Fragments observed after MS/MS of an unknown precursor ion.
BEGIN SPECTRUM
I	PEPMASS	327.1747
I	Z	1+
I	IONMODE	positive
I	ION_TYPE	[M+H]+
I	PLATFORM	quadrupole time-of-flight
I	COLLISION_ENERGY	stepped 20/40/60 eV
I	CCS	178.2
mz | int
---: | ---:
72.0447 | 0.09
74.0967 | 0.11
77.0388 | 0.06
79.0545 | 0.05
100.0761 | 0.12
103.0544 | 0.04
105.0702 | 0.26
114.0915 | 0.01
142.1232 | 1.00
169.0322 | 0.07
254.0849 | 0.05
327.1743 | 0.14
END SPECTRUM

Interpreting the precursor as [M+H]+ gives M = 327.1747 - 1.0073, i.e. 326.1674 Da.
Mass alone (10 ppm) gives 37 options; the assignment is C16H26N2O3S, error +3.1 ppm, RDBE 5.
Main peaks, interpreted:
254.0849 C12H16NO3S+, loss of diethylamine (C4H11N)
169.0322 C8H9O2S+, loss of C8H18N2O
142.1232 C8H16NO+, loss of C8H11NO2S
105.0702 C8H9+, loss of C8H18N2O3S
103.0544 C8H7+, loss of C8H20N2O3S
100.0761 C5H10NO+, loss of C11H17NO2S
77.0388 C6H5+, loss of C10H22N2O3S; phenyl
74.0967 C4H12N+, loss of C12H15NO3S
72.0447 C3H6NO+, loss of C13H21NO2S
Which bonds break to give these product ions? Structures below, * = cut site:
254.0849 *C(=O)CCCNS(=O)(=O)c1ccc(C)cc1C
169.0322 *S(=O)(=O)c1ccc(C)cc1C
142.1232 *CCCC(=O)N(CC)CC
105.0702 *c1ccc(C)cc1C
What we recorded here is 4-(2,4-dimethylbenzenesulfonamido)-N,N-diethylbutanamide, with formula C16H26N2O3S and SMILES CCN(CC)C(=O)CCCNS(=O)(=O)c1ccc(C)cc1C.
